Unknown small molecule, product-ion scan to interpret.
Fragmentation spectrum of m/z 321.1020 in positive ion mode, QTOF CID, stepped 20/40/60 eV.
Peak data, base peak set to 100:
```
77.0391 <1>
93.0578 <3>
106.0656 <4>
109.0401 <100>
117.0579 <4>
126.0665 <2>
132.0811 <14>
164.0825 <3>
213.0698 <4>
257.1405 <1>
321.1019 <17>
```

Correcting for [M+H]+, the parent compound comes out at 321.1020 - 1.0073 = 320.0947 Da.
Taking C14H16N4O3S from the 72 candidates at 10 ppm (+1.3 ppm error, RDBE 9).
Going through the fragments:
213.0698 C9H13N2O2S+, loss of C5H4N2O
164.0825 C8H10N3O+, loss of C6H7NO2S
109.0401 C5H5N2O+, loss of C9H12N2O2S
On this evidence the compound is 1-(3-methyl-1H-pyrazole-5-carbonyl)-N-phenylazetidine-3-sulfonamide (C14H16N4O3S), SMILES Cc1cc(C(=O)N2CC(S(=O)(=O)Nc3ccccc3)C2)[nH]n1.
